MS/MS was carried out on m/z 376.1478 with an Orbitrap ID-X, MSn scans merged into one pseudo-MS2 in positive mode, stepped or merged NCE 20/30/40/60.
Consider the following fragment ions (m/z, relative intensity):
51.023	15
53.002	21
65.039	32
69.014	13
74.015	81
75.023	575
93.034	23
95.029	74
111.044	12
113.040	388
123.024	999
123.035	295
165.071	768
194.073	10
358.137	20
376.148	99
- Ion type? [M+H]+
- Neutral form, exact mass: 375.1401
- Assign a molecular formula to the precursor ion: C21H24ClFNO2+
- Exercise: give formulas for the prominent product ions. 165.071 C10H10FO+; 123.024 C7H4FO+; 95.029 C6H4F+; 75.023 C6H3+; 74.015 C6H2+
- Identify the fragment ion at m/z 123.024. C7H4FO+
- Interpret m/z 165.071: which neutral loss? C11H14ClNO
- Formula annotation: C21H23ClFNO2
- Compute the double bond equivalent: 10
- What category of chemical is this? Organic oxygen compounds > Organooxygen compounds > Carbonyl compounds
- Substructures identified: ketone; alcohol; tertiary amine; benzene ring; piperidine; aryl fluoride; aryl chloride
- Which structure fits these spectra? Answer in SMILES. O=C(CCCN1CCC(O)(c2ccc(Cl)cc2)CC1)c1ccc(F)cc1
- Which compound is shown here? haloperidol
